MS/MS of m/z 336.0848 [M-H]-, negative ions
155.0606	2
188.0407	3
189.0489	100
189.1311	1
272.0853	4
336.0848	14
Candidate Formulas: C15H19N3O2S2 (+0.6 ppm), C12H15ClF3N5O (+1.1 ppm), C9H17Cl2N9O (-3.7 ppm), C13H24NO3PS2 (-4.3 ppm); 84 CHNOPSFCl formulas within 10 ppm
Formula: C15H19N3O2S2
Groups: urea; benzene ring; thiazole
Smiles: Cc1ccccc1-c1cnc(NC(=O)NC(C)CS(C)=O)s1
Instrument: Bruker timsTOF Pro 2
Collision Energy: stepped 20/40/60 eV
Ccs: 185.2
